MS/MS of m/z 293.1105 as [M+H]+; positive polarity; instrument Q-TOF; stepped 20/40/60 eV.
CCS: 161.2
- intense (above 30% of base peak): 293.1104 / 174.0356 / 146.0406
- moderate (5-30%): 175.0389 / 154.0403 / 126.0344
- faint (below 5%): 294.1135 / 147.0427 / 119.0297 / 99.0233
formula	C15H14F2N2O2
smiles	O=C(c1cc(F)cc2cccnc12)N1CCOC(CF)C1
name	6-fluoro-8-[2-(fluoromethyl)morpholine-4-carbonyl]quinoline
